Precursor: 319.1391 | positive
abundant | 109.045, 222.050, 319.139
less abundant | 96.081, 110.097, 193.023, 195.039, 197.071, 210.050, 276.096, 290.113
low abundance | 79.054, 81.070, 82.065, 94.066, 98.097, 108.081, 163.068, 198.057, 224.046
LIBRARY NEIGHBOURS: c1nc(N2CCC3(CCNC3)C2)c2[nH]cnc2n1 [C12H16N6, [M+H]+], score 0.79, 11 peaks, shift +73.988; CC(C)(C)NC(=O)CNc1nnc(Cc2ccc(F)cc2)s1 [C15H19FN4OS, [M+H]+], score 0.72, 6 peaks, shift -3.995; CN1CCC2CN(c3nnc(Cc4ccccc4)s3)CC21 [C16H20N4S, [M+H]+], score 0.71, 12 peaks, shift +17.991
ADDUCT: [M+H]+
NEUTRAL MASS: 318.1314
FORMULA: C16H19FN4S
FRAGMENTS: 222.050 C10H9FN3S+; 210.050 C9H9FN3S+; 193.023 C9H6FN2S+; 110.097 C7H12N+; 109.045 C7H6F+
SMILES: Fc1ccc(Cc2nnc(N3CCC4(CCNC4)C3)s2)cc1
INSTRUMENT: Bruker timsTOF Pro 2
COLLISION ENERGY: 40 eV
CCS: 177.7
